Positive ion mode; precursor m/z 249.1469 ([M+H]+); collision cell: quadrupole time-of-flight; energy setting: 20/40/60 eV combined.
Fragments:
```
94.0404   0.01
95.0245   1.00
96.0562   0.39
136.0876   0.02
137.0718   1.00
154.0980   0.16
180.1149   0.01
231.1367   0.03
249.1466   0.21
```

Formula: C11H16N6O
Smiles: CC(NC(=O)c1ccn(C(C)C)n1)c1nc[nH]n1
